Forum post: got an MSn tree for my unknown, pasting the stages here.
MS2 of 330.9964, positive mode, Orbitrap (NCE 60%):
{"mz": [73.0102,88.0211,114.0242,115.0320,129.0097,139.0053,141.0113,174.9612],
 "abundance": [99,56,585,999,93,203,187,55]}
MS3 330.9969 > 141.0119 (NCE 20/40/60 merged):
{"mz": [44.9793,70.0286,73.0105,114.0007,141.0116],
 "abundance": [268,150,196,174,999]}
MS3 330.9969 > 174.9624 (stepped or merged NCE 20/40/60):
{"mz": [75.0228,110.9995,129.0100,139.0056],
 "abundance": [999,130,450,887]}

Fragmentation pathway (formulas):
C12H12ClN2O3S2+ -(C7H7ClO2S)-> C5H5N2OS+
C12H12ClN2O3S2+ -(C8H9ClO)-> C4H3N2O2S2+
Question: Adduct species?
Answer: [M+H]+
Question: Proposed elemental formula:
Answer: C12H11ClN2O3S2
Question: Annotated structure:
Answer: Cc1csc(NC(=O)CS(=O)(=O)c2ccc(Cl)cc2)n1
Question: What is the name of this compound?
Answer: 2-[(4-chlorophenyl)sulfonyl]-N-(4-methyl-1,3-thiazol-2-yl)acetamide
